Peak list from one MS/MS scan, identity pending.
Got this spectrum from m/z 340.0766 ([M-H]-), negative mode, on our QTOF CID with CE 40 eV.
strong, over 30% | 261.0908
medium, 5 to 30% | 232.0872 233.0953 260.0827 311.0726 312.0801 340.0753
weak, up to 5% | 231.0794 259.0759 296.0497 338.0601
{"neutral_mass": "341.0834", "precursor_ion": "C17H14N3O3S-", "fragments": "312.0801 C16H14N3O2S-; 311.0726 C16H13N3O2S-; 261.0908 C16H11N3O-; 260.0827 C16H10N3O-; 232.0872 C15H10N3-", "neutral_losses": "CO (carbon monoxide) to 312.0801", "formula": "C17H15N3O3S", "rdbe": "12", "groups": "aniline nitrogen, benzene ring, pyrimidine", "smiles": "CS(=O)(=O)c1ccc2ncnc(Nc3ccc4c(c3)COC4)c2c1", "name": "N-(1,3-dihydro-2-benzofuran-5-yl)-6-methanesulfonylquinazolin-4-amine"}
